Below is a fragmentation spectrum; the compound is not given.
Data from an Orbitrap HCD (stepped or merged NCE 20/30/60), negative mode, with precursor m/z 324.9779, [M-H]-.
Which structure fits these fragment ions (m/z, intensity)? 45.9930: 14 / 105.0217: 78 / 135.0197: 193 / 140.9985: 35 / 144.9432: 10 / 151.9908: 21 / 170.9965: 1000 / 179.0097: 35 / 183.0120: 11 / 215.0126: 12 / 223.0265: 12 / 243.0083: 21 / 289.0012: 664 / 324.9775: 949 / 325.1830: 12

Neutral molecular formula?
C13H8Cl2N2O4
State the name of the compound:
niclosamide
2D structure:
O=C(Nc1ccc([N+](=O)[O-])cc1Cl)c1cc(Cl)ccc1O
